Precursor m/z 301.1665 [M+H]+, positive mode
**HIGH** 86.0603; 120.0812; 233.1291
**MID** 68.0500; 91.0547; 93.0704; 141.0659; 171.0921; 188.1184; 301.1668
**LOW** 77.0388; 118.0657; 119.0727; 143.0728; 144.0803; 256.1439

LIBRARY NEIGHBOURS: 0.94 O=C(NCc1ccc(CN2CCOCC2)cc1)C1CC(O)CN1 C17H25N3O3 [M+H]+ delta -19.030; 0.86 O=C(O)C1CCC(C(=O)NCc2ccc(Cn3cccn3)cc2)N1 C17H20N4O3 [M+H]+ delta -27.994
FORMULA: C16H20N4O2
DIAGNOSTIC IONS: 91.0547 = benzyl/tropylium, 77.0388 = phenyl
GROUPS: amide, alcohol, secondary amine, benzene ring, pyrrolidine, pyrazole
SMILES: c1(Cn2cccn2)ccc(CNC(=O)C2CC(O)CN2)cc1
INSTRUMENT: Bruker timsTOF Pro 2
COLLISION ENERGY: 20/40/60 eV combined
CCS: 166.3
